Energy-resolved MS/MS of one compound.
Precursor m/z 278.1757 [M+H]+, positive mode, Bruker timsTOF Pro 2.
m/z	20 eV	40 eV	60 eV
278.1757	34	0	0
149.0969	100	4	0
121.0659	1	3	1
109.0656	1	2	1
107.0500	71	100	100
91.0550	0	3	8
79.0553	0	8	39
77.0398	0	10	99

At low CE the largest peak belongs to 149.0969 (C10H13O+); by high CE, 107.0500 (C7H7O+) is largest.
Question: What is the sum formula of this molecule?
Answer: C16H23NO3
Question: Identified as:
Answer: rac-(3R,4R)-4-methyl-1-{[2-(propan-2-yloxy)phenyl]methyl}pyrrolidine-3-carboxylic acid
Question: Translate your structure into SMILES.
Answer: OC(=O)C1CN(Cc2ccccc2OC(C)C)CC1C
